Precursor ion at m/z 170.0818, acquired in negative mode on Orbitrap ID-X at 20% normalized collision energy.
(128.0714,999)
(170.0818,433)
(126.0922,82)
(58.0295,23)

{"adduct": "[M-H]-", "neutral_mass": "171.0895", "formula": "C8H13NO3", "smiles": "CC(=O)NC1(C(=O)O)CCCC1"}
